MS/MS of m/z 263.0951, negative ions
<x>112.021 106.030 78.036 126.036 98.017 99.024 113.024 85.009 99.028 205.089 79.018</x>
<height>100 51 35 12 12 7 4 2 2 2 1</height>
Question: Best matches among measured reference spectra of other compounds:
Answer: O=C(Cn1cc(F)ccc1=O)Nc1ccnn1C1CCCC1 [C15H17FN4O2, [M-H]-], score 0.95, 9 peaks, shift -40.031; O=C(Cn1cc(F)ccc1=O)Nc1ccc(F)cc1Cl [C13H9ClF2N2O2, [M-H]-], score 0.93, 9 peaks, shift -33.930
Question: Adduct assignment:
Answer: [M-H]-
Question: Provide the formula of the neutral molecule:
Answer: C12H13FN4O2
Question: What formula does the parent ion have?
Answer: C12H12FN4O2-
Question: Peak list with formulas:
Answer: 126.036 C6H5FNO-, 112.021 C5H3FNO-, 106.030 C6H4NO-
Question: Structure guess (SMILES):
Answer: n1(CC(=O)Nc2cc(C)nn2C)cc(F)ccc1=O
Question: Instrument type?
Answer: Bruker timsTOF Pro 2
Question: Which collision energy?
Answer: 40 eV
Question: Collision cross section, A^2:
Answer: 161.4
